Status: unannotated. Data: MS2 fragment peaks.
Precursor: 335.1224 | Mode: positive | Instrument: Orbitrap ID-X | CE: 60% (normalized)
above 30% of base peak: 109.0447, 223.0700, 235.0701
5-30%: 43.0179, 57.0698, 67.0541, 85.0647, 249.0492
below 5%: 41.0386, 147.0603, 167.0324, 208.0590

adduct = [M+H]+
formula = C17H19FN2O2S
smiles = Cc1nc(NC(=O)C2CCCOC2)sc1Cc1ccc(F)cc1
